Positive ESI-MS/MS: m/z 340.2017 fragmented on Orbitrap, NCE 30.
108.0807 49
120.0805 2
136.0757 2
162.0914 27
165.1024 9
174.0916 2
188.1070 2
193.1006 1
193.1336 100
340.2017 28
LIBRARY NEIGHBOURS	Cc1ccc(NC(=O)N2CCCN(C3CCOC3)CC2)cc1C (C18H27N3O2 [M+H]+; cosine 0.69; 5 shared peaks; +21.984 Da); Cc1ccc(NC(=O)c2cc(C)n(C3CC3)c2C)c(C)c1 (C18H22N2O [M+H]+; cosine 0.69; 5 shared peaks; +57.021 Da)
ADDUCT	[M+H]+
CANDIDATE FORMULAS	C20H25N3O2 (-0.7 ppm), C17H29ClF3N (+1.1 ppm), C12H29N5O4S (+1.2 ppm), C13H25N9S (-2.8 ppm), C15H25F4N3O (+3.1 ppm); 13 CHNOPSFCl formulas within 5 ppm
FORMULA	C20H25N3O2
FRAGMENTS	193.1336 C11H17N2O+; 165.1024 C9H13N2O+; 162.0914 C10H12NO+; 108.0807 C7H10N+
GROUPS	amide; methoxy; benzene ring; indole
SMILES	COc1ccc2c(ccn2CCCNC(=O)Cn2c(C)ccc2C)c1
